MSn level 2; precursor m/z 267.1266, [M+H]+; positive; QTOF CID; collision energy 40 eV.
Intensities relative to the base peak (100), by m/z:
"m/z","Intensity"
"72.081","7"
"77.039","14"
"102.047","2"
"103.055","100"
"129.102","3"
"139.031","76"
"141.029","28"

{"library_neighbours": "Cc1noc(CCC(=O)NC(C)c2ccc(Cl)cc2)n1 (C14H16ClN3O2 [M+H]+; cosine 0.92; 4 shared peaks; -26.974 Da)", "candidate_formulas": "C14H19ClN2O (+2.8 ppm), C7H13F3N8 (-8.3 ppm), C7H16ClFN8 (+8.5 ppm); 19 CHNOPSFCl formulas within 10 ppm", "formula": "C14H19ClN2O", "diagnostic_ions": "77.039 = phenyl", "name": "1-[1-(4-chlorophenyl)ethyl]-3-(cyclopropylmethyl)-1-methylurea", "smiles": "CC(c1ccc(Cl)cc1)N(C)C(=O)NCC1CC1"}
